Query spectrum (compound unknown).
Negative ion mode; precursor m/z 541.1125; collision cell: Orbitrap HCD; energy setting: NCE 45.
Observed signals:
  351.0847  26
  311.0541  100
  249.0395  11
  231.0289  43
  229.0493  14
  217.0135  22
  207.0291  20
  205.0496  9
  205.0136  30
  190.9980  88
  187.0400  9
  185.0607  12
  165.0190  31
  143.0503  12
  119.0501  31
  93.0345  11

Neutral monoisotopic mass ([M-H]-): 541.1125 + 1.0073 = 542.1198 Da
We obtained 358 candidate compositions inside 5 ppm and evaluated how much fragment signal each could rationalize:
C23H24F6O6S 0.0 ppm, 100%
C24H31O8PS2 0.0 ppm, 100%
C23H19FN6O9 0.0 ppm, 100%
C25H22F4O9 -0.4 ppm, 100%
C30H22O10 -2.8 ppm, 100%
Parsimony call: C30H22O10 (-2.8 ppm, RDBE 20) beats C25H22F4O9, which covers the fragments equally but needs more heteroatom kinds.
Interpreting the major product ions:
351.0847 C20H15O6-, loss of C10H6O4
311.0541 C17H11O6-, loss of C13H10O4
231.0289 C12H7O5-, loss of C18H14O5
165.0190 C8H5O4-, loss of C22H16O6
119.0501 C8H7O-, loss of C22H14O9
Structure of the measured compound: Rhusflavone, C30H22O10, c1(-c2c(O)cc(O)c3c2OC(c2ccc(O)cc2)CC3=O)c(O)cc2c(c1O)C(=O)CC(c1ccc(O)cc1)O2.
Biosynthetic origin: Shikimates and Phenylpropanoids / Flavonoids / Flavanones
